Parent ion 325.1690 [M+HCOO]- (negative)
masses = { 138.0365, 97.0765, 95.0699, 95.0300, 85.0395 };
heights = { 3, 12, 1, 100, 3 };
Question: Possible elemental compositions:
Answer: C12H26FN2O2P (-2.8 ppm), C14H21FN4O (+3.1 ppm), C13H26ClFN2O (-3.5 ppm), C15H30Cl2 (-5.9 ppm), C11H25FN4OS (-9.0 ppm); 14 CHNOPSFCl formulas within 10 ppm
Question: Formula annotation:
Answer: C14H21FN4O
Question: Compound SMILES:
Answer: CC(C)CNC(N)=NCCNC(=O)c1ccc(F)cc1
Question: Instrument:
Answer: Bruker timsTOF Pro 2
Question: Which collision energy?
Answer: 60 eV
Question: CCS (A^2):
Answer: 180.2
